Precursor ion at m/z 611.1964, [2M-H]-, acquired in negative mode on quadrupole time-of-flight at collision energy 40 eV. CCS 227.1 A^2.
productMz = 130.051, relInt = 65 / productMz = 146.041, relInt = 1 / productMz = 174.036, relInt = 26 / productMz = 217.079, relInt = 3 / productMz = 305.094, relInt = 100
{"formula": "C15H15FN2O4", "precursor_ion": "C30H29F2N4O8-", "smiles": "O=C(Cc1c[nH]c2cc(F)ccc12)N1CCOC(C(=O)O)C1", "name": "4-[2-(6-fluoro-1H-indol-3-yl)acetyl]morpholine-2-carboxylic acid"}
